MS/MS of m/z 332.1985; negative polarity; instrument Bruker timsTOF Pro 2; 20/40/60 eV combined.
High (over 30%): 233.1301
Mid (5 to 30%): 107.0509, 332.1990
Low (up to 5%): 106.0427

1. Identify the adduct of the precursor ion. [M-H]-
2. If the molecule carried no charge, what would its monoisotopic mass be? 333.2052
3. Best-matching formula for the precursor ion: C18H26N3O3-
4. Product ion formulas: 233.1301 C13H17N2O2-, 107.0509 C7H7O-
5. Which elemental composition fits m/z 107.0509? C7H7O-
6. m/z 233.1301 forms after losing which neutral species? C5H9NO
7. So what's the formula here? C18H27N3O3
8. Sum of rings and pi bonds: 7
9. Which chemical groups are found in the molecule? amide, phenol, urea, benzene ring, piperidine
10. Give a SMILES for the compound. Cc1cccc(C(=O)NC2CCN(C(=O)NC(C)(C)C)CC2)c1O
